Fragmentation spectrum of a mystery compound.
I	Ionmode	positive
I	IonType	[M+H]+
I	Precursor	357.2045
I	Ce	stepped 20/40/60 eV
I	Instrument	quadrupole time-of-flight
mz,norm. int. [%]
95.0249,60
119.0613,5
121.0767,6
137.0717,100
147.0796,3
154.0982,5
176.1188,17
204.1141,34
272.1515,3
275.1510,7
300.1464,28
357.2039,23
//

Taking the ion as [M+H]+, the neutral mass is 357.2045 - 1.0073 = 356.1972 Da.
Of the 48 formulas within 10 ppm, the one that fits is C18H24N6O2 (+3.2 ppm, RDBE 10).
Interpretation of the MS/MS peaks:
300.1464 C15H18N5O2+, loss of C3H7N
275.1510 C14H19N4O2+, loss of C4H6N2
204.1141 C11H14N3O+, loss of C7H11N3O
176.1188 C10H14N3+, loss of C8H11N3O2
154.0982 C7H12N3O+, loss of C11H13N3O
137.0717 C7H9N2O+, loss of C11H16N4O
121.0767 C7H9N2+, loss of C11H16N4O2
119.0613 C7H7N2+, loss of C11H18N4O2
95.0249 C4H3N2O+, loss of C14H22N4O
Substructure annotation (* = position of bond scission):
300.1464 *C(=O)CC(NC(=O)c1cnn(CCC)c1)C(*)c1ccnn1C
275.1510 *C1C(NC(=O)c2cnn(CCC)c2)CC(=O)N1C1CC1
204.1141 *C1CC(=O)N(C2CC2)C1c1ccnn1C
154.0982 *NC(=O)c1cnn(CCC)c1
Compound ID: N-[(2R,3R)-1-cyclopropyl-2-(1-methyl-1H-pyrazol-5-yl)-5-oxopyrrolidin-3-yl]-1-propyl-1H-pyrazole-4-carboxamide; molecular formula C18H24N6O2; SMILES CCCn1cc(C(=O)NC2CC(=O)N(C3CC3)C2c2ccnn2C)cn1
